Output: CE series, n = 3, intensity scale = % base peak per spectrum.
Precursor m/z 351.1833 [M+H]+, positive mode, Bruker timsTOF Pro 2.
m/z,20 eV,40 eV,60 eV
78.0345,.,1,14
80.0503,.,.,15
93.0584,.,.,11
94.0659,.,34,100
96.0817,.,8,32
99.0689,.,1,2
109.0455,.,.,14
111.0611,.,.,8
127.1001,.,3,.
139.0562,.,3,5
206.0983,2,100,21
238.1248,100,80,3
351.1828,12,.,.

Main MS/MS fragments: 238.1248 C13H17FNO2+; 206.0983 C12H13FNO+; 109.0455 C7H6F+; 96.0817 C6H10N+
Formula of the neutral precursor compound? C17H23FN4O3
What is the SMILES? CCn1c(C2CC(OC)CN2CCOc2ccc(F)cc2)n[nH]c1=O
Structure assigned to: 4-ethyl-3-[(2S,4S)-1-[2-(4-fluorophenoxy)ethyl]-4-methoxypyrrolidin-2-yl]-4,5-dihydro-1H-1,2,4-triazol-5-one
